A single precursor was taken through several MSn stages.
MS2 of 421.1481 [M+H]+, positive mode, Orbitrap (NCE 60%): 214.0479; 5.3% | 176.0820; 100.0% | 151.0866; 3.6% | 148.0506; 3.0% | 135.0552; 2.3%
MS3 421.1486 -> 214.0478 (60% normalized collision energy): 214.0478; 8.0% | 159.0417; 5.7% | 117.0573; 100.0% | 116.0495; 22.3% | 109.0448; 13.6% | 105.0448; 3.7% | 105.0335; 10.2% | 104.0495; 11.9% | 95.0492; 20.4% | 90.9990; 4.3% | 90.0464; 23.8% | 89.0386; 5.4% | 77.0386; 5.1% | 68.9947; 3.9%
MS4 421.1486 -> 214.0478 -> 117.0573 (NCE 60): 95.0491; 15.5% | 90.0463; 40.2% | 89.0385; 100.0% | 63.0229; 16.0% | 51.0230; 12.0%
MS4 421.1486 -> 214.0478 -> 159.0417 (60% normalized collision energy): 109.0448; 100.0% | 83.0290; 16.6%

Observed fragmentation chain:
C20H20F3N4O3+ -(C10H13N3O2)-> C10H7F3NO+ -(C2F3O)-> C8H7N+
C20H20F3N4O3+ -(C10H13N3O2)-> C10H7F3NO+ -(C2HNO)-> C8H6F3+
{"formula": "C20H19F3N4O3", "smiles": "C(F)(F)(F)c1oc(-c2ccccc2)nc1C(=O)Nc1ccc(N(C)CCOC)nc1", "name": "DGAT1-IN-3"}
